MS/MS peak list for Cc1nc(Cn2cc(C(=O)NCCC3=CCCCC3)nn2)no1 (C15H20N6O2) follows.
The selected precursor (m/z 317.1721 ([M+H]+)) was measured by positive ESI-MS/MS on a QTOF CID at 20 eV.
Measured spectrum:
big peaks (above 30% of base peak): [221.078 [C8H9N6O2+], 317.173 [C15H21N6O2+], 164.046, 209.079 [C7H9N6O2+]]
mid-size peaks (5-30%): [192.052 [C7H6N5O2+], 247.156, 109.102 [C8H13+]]
small peaks (below 5%): [289.166]
